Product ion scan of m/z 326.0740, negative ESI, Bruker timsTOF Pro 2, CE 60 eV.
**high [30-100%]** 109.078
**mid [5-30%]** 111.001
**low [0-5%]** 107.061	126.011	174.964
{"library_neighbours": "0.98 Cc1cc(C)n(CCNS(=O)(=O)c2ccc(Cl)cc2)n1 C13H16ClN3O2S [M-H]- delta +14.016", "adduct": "[M-H]-", "candidate_formulas": "C14H18ClN3O2S (+1.4 ppm), C18H15FNO2P (-3.6 ppm), C9H18N3O8P (-5.7 ppm), C13H15FN3O4P (+8.7 ppm); 70 CHNOPSFCl formulas within 10 ppm", "formula": "C14H18ClN3O2S", "fragments": "109.078 C6H9N2-", "name": "[(4-chlorophenyl)sulfonyl][2-(3,4,5-trimethylpyrazolyl)ethyl]amine", "smiles": "Cc1nn(CCNS(=O)(=O)c2ccc(Cl)cc2)c(C)c1C"}
